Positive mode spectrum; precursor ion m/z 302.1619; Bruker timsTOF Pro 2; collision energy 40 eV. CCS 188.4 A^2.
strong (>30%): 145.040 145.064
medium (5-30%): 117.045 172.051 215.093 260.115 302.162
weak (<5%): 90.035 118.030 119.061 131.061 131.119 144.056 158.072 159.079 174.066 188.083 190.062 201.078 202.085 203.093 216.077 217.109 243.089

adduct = [M+H]+
formula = C15H19N5O2
smiles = CC(C)NC(=O)CN(C)C(=O)c1ccc(-n2cncn2)cc1
